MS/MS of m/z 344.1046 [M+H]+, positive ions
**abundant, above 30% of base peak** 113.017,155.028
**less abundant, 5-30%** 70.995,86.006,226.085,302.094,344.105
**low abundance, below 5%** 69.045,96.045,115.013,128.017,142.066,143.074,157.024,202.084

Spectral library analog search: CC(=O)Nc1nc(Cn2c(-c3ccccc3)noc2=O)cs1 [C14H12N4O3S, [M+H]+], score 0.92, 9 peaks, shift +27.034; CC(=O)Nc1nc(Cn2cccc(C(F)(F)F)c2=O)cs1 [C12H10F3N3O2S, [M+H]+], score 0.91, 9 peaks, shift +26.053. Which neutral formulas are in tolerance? C14H19Cl2N5O (+1.9 ppm), C15H16F3N3OS (+2.1 ppm), C11H18N7O2PS (-2.1 ppm), C13H13N9OS (+2.8 ppm), C16H17F3NO2P (+7.1 ppm); 82 CHNOPSFCl formulas within 10 ppm. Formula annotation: C15H16F3N3OS. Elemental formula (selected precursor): C15H17F3N3OS+. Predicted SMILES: CC(=O)Nc1nc(CNc2ccccc2CCC(F)(F)F)cs1. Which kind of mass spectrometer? Bruker timsTOF Pro 2. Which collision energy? stepped 20/40/60 eV. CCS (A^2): 169.8.
